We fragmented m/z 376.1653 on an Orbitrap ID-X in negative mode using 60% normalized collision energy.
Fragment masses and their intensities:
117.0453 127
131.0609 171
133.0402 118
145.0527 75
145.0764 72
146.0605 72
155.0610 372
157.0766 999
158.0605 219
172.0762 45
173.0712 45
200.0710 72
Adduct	[M-H]-
Fragments	158.0605 C10H8NO-, 157.0766 C10H9N2-, 155.0610 C10H7N2-, 145.0764 C9H9N2-, 145.0527 C9H7NO-, 133.0402 C7H5N2O-, 131.0609 C8H7N2-, 117.0453 C7H5N2-
Formula	C22H23N3O3
Rdbe	13
Groups	amide, lactam, benzene ring
Smiles	O=C1Cc2cc(CCCC(=O)Nc3ccccc3N3CCCC3=O)ccc2N1
